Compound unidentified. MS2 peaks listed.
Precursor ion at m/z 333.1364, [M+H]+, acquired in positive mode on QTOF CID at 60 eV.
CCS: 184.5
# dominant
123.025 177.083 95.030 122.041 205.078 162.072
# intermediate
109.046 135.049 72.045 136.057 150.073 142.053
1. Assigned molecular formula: C16H17FN4O3
2. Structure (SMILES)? CC1(c2nnc(-c3cccc(F)c3)o2)CN(C(=O)C2(O)CNC2)C1
